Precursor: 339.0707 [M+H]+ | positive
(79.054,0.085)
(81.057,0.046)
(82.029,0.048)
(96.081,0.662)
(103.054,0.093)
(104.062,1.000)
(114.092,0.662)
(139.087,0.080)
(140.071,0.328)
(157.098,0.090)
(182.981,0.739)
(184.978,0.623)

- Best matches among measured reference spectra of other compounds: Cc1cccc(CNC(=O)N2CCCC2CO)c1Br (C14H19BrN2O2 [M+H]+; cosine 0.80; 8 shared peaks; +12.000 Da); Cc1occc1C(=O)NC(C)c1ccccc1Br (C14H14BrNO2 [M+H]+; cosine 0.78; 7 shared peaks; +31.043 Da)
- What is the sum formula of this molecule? C15H19BrN2O2
- Fragment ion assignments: 182.981 C8H8Br+; 157.098 C7H13N2O2+; 140.071 C7H10NO2+; 114.092 C6H12NO+; 104.062 C8H8+; 103.054 C8H7+; 96.081 C6H10N+; 79.054 C6H7+
- Ring/double-bond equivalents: 7
- Identify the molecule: N-[(1R)-1-(4-bromophenyl)ethyl]-8-oxa-3-azabicyclo[3.2.1]octane-3-carboxamide
- Enter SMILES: CC(NC(=O)N1CC2CCC(C1)O2)c1ccc(Br)cc1
- MS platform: Bruker timsTOF Pro 2
- CE: 40 eV
- CCS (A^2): 173.0
